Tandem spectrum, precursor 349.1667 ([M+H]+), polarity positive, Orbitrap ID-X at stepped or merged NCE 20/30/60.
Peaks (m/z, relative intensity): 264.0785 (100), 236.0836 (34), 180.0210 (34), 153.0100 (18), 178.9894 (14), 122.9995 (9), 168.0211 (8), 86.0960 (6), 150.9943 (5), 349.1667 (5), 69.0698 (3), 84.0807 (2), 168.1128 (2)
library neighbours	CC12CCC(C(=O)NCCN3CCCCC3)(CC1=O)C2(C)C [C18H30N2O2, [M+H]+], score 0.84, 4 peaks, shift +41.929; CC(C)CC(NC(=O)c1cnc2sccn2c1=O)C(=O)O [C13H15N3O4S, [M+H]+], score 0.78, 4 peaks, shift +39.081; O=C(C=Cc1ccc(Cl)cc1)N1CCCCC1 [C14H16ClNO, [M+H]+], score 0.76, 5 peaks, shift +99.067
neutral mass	348.1605
formula	C19H25ClN2O2
fragments	264.0785 C14H15ClNO2+, 236.0836 C13H15ClNO+, 180.0210 C9H7ClNO+, 178.9894 C9H4ClO2+, 153.0100 C8H6ClO+
diagnostic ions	84.0807 = tetrahydropyridinium (piperidine type)
name	2-[2-chloro-6-(piperidine-1-carbonyl)phenyl]-1-(piperidin-1-yl)ethan-1-one
smiles	O=C(Cc1c(Cl)cccc1C(=O)N1CCCCC1)N1CCCCC1
